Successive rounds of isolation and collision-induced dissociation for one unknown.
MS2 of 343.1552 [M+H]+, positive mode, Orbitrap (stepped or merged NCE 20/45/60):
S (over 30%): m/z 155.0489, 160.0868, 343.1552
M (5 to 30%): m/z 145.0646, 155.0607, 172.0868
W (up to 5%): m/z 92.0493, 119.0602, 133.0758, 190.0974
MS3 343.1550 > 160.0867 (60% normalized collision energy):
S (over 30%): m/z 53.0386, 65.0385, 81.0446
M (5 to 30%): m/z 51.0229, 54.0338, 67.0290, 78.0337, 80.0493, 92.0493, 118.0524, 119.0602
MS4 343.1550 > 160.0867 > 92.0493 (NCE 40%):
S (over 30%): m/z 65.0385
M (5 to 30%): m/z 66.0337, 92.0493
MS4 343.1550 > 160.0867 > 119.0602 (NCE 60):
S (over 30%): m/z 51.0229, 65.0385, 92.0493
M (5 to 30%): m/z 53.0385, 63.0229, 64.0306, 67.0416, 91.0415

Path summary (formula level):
C21H19N4O+ -(C12H9NO)-> C9H10N3+ -(C2H3N)-> C7H7N2+
{"formula": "C21H18N4O", "smiles": "Cc1cc2ncc3c(n2n1)CCN(C(=O)c1cccc2ccccc12)C3"}
